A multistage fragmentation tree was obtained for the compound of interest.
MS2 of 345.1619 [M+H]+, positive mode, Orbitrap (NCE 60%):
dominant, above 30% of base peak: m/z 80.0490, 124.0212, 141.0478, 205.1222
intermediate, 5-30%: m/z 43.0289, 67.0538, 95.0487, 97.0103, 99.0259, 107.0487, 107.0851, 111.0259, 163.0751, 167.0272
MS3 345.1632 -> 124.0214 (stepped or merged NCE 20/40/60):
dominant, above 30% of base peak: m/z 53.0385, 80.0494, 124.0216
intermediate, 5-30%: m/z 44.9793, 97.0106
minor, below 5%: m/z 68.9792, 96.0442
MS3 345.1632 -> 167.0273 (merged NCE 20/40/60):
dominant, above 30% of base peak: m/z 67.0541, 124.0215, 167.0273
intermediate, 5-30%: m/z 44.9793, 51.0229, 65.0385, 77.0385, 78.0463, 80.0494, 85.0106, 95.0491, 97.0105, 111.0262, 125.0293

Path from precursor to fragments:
C19H25N2O2S+ -(C13H19NO2)-> C6H6NS+
C19H25N2O2S+ -(C12H18O)-> C7H7N2OS+
{"formula": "C19H24N2O2S", "name": "2-hydroxy-3,5-diisopropyl-N'-[(3-methyl-2-thienyl)methylene]benzohydrazide", "smiles": "Cc1ccsc1C=NNC(=O)c1cc(C(C)C)cc(C(C)C)c1O"}
